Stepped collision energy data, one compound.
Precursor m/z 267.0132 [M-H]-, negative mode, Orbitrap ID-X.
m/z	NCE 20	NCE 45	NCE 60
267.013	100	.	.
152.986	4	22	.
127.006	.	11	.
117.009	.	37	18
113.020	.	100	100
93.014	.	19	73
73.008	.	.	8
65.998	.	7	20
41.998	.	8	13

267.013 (C12H6ClF2N2O-) is most intense at low collision energy but is overtaken by 113.020 (C6H3F2-) at high collision energy.
fragments	152.986 C6H2ClN2O-, 127.006 C5H4ClN2-, 117.009 C6HN2O-, 113.020 C6H3F2-, 93.014 C6H2F-, 41.998 CNO-
formula	C12H7ClF2N2O
smiles	O=C(Nc1ccc(Cl)nc1)c1ccc(F)c(F)c1
